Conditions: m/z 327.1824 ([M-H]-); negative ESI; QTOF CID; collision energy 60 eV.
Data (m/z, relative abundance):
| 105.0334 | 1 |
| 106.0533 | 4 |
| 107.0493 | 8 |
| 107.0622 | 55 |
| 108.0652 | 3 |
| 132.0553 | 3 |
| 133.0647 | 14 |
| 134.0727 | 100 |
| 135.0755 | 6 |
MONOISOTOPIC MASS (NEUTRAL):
328.1899
Parent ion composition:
C18H23N4O2-
Top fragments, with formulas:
134.0727 C7H8N3-, 133.0647 C9H9O-, 107.0622 C6H7N2-
What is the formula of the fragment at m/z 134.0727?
C7H8N3-
Q: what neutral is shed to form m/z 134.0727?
C11H15NO2
Formula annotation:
C18H24N4O2
Double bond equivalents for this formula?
9
Moieties:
urea, pyrimidine
Q: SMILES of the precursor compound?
O=C(Nc1cnc(C2CC2)nc1)NC1C2CCOC2C12CCCC2
Which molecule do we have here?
1-(2-cyclopropylpyrimidin-5-yl)-3-{4-oxaspiro[bicyclo[3.2.0]heptane-6,1'-cyclopentan]-7-yl}urea
